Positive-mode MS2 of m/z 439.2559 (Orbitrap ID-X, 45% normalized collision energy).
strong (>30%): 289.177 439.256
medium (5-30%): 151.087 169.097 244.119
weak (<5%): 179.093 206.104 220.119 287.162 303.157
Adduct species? [M+H]+
So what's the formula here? C22H30N8O2
Ring/double-bond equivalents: 12
Write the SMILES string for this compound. COCCn1cnc2c(N3CC4CN(C(=O)c5cc(C(C)(C)C)[nH]n5)CC4C3)ncnc21
